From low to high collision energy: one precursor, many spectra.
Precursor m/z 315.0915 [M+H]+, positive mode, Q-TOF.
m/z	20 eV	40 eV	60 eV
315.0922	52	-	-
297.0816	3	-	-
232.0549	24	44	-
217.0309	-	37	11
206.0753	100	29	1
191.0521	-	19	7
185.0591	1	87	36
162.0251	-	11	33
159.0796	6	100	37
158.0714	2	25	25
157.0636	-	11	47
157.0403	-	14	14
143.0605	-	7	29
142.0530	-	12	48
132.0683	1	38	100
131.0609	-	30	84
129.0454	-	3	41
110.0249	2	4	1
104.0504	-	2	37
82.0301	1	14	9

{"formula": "C15H14N4O2S", "smiles": "CSc1cnn(-c2ccccc2)c1NC(=O)Cc1ccon1"}
